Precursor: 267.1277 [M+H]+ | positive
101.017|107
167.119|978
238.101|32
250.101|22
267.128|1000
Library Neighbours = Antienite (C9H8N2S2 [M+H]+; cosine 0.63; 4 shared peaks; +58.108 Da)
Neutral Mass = 266.1201
Formula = C12H18N4OS
Rdbe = 6
Smiles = c1(C)nnc(C(=O)NCC23CCCC2NCC3)s1
Instrument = Bruker timsTOF Pro 2
Collision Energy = 20 eV
Ccs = 162.2
